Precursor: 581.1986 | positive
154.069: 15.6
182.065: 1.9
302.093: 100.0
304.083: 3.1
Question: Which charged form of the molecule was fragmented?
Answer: [2M+Na]+
Question: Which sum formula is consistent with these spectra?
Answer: C13H17N3O2S
Question: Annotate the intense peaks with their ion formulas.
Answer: 302.093 C13H17N3NaO2S+
Question: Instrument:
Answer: Bruker timsTOF Pro 2
Question: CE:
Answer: 60 eV
Question: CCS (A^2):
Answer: 240.3
